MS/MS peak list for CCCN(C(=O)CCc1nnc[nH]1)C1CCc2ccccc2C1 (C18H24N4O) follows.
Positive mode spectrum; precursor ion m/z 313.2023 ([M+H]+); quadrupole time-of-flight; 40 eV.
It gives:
- high (>30%): 131.086 [C10H11+] 124.051 [C5H6N3O+] 96.056 [C4H6N3+]
- mid (5-30%): 91.055 [C7H7+] 129.070 [C10H9+] 116.062 [C9H8+]
- low (<5%): 123.067 [C5H7N4+] 115.055 [C9H7+]
Ion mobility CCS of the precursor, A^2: 183.2
